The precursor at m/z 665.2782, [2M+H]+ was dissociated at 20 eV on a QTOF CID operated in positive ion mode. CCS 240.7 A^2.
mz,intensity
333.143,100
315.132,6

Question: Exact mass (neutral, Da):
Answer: 332.1348
Question: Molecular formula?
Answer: C15H19F3N2O3
